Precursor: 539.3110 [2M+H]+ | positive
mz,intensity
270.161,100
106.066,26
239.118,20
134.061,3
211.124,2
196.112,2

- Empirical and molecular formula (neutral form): C16H19N3O
- Assign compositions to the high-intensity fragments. 270.161 C16H20N3O+, 239.118 C15H15N2O+, 106.066 C7H8N+
- SMILES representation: CNCc1cccc(NC(=O)Cc2ccc(C)nc2)c1
- Which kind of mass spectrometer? Bruker timsTOF Pro 2
- Collision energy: stepped 20/40/60 eV
- Collision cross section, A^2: 215.2
